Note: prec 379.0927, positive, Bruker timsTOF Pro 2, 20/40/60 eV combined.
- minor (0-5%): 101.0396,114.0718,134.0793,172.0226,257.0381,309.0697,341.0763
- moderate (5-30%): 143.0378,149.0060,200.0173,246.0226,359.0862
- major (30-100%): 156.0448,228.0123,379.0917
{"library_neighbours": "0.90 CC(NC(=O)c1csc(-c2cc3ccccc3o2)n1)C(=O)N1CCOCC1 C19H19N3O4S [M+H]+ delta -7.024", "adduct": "[M+H]+", "neutral_mass": "378.0850", "candidate_formulas": "C11H22ClF2N4O2PS (-0.9 ppm), C18H16F2N2O3S (+1.2 ppm), C14H15FN8S2 (+2.4 ppm), C12H23FO8S2 (+9.5 ppm); 164 CHNOPSFCl formulas within 10 ppm", "formula": "C18H16F2N2O3S", "precursor_ion": "C18H17F2N2O3S+", "fragments": "359.0862 C18H16FN2O3S+; 143.0378 C6H6FNO2+; 134.0793 C6H10F2N+", "groups": "amide, alcohol, benzene ring, piperidine, furan, thiazole", "smiles": "O=C(c1csc(-c2cc3ccccc3o2)n1)N1CCC(F)(F)C(CO)C1"}
